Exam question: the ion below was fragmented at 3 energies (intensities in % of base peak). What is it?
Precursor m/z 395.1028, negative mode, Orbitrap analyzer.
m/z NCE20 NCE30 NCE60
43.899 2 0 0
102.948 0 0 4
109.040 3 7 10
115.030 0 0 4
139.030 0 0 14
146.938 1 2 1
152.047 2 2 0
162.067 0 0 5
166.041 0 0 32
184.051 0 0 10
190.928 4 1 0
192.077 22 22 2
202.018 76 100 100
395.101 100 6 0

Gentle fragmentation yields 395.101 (C19H16ClN6O2-) as the main ion, while stronger fragmentation makes 202.018 (C10H5ClN3-) the main ion.
{"adduct": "[M-H]-", "fragments": "202.018 C10H5ClN3-, 192.077 C9H10N3O2-, 166.041 C10H4N3-, 139.030 C9H3N2-, 109.040 C5H5N2O-", "formula": "C19H17ClN6O2", "smiles": "CC(=O)c1cc(C(=O)NC(C)Cn2ccc(-c3ccc(C#N)c(Cl)c3)n2)[nH]n1"}
